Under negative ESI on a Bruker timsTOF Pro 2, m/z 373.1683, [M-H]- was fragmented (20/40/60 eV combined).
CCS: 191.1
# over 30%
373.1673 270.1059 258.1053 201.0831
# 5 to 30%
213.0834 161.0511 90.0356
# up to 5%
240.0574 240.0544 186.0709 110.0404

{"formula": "C19H23FN4O3", "smiles": "COC(C)C(=O)NCC1CC(=O)N(C)C1c1cnn(-c2ccc(F)cc2)c1"}
